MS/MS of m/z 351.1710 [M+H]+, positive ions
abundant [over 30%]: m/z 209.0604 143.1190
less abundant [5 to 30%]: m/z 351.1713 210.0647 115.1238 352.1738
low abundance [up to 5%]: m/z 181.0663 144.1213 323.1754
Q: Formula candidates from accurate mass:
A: C21H22N2O3 (+1.9 ppm), C19H24F2N2S (+2.6 ppm), C8H25Cl2FN10 (+3.6 ppm); 55 CHNOPSFCl formulas within 10 ppm
Q: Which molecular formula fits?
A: C21H22N2O3
Q: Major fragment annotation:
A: 209.0604 C14H9O2+, 143.1190 C7H15N2O+, 115.1238 C6H15N2+
Q: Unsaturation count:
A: 12
Q: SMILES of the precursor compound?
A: CCN1CCCN(C(=O)Cc2cc3c(ccc4ccccc43)o2)CC1=O
Q: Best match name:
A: 1-ethyl-4-(2-{naphtho[2,1-b]furan-2-yl}acetyl)-1,4-diazepan-2-one
Q: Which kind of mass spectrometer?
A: Bruker timsTOF Pro 2
Q: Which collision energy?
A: 20 eV
Q: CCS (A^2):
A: 174.4
